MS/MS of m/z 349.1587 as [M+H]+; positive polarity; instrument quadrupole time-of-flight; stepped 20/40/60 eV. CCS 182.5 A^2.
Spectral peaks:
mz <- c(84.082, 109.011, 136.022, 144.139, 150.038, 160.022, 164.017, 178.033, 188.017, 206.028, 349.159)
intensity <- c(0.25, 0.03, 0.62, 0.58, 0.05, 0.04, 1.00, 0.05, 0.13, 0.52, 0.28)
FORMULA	C18H24N2O3S
SMILES	c12ccccc1SC(CC(=O)N1CCCC(OCCC)C1)C(=O)N2
